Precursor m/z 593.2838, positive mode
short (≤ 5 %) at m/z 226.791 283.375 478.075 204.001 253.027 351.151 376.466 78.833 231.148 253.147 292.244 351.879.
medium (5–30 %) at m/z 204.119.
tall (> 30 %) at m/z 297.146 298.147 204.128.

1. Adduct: [2M+H]+
2. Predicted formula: C15H16N6O
3. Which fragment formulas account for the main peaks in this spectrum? 297.146 C15H17N6O+
4. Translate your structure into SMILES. O=C(c1cc[nH]c1)N1CCC(Nc2ccc3nccn3n2)C1
5. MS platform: Bruker timsTOF Pro 2
6. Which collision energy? 60 eV
7. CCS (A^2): 283.3
